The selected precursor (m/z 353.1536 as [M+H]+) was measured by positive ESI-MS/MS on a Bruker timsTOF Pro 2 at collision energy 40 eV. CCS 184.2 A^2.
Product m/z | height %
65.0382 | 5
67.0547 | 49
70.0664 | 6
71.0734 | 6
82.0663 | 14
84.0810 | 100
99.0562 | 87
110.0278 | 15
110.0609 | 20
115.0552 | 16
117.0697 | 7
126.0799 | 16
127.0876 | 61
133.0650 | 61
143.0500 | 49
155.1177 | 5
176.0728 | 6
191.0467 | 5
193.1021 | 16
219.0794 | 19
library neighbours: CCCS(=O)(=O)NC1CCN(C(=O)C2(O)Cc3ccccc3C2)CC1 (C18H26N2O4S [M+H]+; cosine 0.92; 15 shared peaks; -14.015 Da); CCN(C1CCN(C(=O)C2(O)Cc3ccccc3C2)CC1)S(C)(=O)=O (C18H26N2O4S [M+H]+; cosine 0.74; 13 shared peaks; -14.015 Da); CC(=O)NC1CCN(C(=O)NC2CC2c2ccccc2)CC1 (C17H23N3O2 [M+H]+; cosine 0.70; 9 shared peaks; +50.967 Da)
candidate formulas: C17H24N2O4S (+1.8 ppm), C12H25ClN6O2S (+4.3 ppm), C17H24F4OS (-5.9 ppm); 70 CHNOPSFCl formulas within 10 ppm
formula: C17H24N2O4S
fragments: 143.0500 C10H7O+, 133.0650 C9H9O+, 127.0876 C6H11N2O+, 84.0810 C5H10N+, 67.0547 C5H7+
diagnostic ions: 84.0810 = tetrahydropyridinium (piperidine type)
name: N-[1-(2-hydroxy-2,3-dihydro-1H-indene-2-carbonyl)piperidin-4-yl]ethane-1-sulfonamide
smiles: S(=O)(=O)(CC)NC1CCN(C(=O)C2(O)Cc3ccccc3C2)CC1
